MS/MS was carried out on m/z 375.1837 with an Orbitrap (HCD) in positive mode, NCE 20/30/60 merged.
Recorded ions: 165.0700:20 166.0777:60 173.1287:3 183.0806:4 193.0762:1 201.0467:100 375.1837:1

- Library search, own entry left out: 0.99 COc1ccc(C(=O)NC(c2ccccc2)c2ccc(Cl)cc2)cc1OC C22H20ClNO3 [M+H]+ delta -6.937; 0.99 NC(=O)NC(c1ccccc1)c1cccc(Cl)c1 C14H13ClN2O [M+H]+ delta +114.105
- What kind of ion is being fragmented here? [M+H]+
- Which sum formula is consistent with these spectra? C21H27ClN2O2
- Precursor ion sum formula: C21H28ClN2O2+
- Fragment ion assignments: 201.0467 C13H10Cl+, 166.0777 C13H10+, 165.0700 C13H9+
- List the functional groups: alcohol, tertiary amine, benzene ring, piperazine, aryl chloride
- SMILES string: OCCOCCN1CCN(C(c2ccccc2)c2ccc(Cl)cc2)CC1
- Chemical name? hydroxyzine
